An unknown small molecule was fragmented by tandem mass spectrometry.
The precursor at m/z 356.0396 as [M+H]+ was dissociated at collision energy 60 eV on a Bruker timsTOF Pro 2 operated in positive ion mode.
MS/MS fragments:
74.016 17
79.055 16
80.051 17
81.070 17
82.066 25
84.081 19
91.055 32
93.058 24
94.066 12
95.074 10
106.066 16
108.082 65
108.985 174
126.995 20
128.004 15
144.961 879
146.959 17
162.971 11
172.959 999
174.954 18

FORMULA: C15H15Cl2N3OS
SMILES: O=C(Nc1ncc(C2CCNCC2)s1)c1cc(Cl)ccc1Cl
